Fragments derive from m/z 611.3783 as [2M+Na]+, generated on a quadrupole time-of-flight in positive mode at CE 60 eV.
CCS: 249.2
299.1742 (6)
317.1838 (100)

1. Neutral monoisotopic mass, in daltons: 294.1943
2. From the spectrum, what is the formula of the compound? C16H26N2O3
3. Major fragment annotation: 317.1838 C16H26N2NaO3+
